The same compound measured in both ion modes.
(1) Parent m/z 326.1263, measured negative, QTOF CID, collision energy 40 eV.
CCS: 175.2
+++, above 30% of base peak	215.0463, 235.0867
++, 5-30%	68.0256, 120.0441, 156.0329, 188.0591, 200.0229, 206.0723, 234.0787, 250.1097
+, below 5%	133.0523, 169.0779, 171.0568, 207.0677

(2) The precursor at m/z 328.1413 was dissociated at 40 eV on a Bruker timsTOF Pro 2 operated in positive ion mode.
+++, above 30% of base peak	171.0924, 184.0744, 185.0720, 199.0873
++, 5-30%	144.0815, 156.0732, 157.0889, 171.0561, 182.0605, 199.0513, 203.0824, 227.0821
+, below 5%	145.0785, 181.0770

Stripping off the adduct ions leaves 327.1336 from 326.1263 as [M-H]-, 327.1340 from 328.1413 as [M+H]+.
Question: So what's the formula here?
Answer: C16H17N5O3
Question: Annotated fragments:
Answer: from the [M-H]- precursor, 250.1097 C14H12N5-, 234.0787 C13H8N5-, 215.0463 C11H7N2O3-, 171.0568 C10H7N2O-, 68.0256 C2H2N3-
Question: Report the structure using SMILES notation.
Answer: O=C(Nc1c(C(=O)OC)n(C)c2ccccc12)C(C)n1cncn1
